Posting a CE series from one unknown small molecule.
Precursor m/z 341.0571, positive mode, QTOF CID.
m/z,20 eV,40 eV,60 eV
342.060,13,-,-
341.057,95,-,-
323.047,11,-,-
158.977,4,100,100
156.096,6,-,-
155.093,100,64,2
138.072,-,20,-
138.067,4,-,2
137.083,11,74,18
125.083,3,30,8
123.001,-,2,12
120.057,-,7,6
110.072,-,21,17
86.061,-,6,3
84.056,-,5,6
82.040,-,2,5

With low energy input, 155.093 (C6H11N4O+) is the prominent product ion; with high energy input, 158.977 (C7H5Cl2+) is.
{"adduct": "[M+H]+", "fragments": "323.047 C14H13Cl2N4O+; 158.977 C7H5Cl2+; 155.093 C6H11N4O+; 125.083 C5H9N4+; 123.001 C7H4Cl+; 110.072 C5H8N3+", "formula": "C14H14Cl2N4O2", "smiles": "O=C(Cc1cc(Cl)ccc1Cl)NC1CCOC1c1ncn[nH]1"}
